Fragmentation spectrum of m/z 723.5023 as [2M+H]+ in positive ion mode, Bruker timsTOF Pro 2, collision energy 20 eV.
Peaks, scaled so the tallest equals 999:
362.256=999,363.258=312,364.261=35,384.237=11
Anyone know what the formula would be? C19H31N5O2
Assign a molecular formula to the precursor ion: C38H63N10O4+
Fragmentation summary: 362.256 C19H32N5O2+
How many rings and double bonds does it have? 7
